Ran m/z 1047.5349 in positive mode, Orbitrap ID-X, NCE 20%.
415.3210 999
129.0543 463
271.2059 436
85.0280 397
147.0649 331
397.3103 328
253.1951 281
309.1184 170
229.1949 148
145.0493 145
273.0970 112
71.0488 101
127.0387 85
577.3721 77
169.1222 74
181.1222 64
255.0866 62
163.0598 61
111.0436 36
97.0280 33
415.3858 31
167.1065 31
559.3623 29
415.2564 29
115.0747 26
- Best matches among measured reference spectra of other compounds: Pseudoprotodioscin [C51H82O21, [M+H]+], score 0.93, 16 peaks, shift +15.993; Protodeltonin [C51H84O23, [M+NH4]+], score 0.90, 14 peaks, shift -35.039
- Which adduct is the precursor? [M+H]+
- What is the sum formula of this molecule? C51H82O22
- Proposed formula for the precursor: C51H83O22+
- In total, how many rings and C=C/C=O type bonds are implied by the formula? 11
- Name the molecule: Pseudoprotogracillin
- Identify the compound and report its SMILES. CC1=C(CCC(C)COC2OC(CO)C(O)C(O)C2O)OC2CC3C4CC=C5CC(OC6OC(CO)C(O)C(OC7OC(CO)C(O)C(O)C7O)C6OC6OC(C)C(O)C(O)C6O)CCC5(C)C4CCC3(C)C12
- What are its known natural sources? Dioscorea futschauensis
